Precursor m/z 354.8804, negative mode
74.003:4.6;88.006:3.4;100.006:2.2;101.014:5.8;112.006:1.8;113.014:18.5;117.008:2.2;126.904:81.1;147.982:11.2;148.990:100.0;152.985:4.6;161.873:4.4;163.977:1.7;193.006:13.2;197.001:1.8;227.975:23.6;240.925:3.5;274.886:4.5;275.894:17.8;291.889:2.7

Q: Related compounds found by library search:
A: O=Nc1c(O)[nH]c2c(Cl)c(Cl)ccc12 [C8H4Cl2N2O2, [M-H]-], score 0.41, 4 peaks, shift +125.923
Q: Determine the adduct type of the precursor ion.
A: [M-H]-
Q: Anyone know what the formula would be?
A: C8H6ClIN2O2S
Q: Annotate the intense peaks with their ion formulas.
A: 275.894 C7H2ClIN2-, 227.975 C8H5ClN2O2S-, 148.990 C7H2ClN2-, 126.904 I-, 113.014 C7HN2-
Q: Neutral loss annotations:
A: I (an iodine radical) to 227.975
Q: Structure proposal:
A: CS(=O)(=O)c1nc2cc(I)c(Cl)cc2[nH]1
Q: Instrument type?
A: Orbitrap ID-X
Q: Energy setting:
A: 60% (normalized)
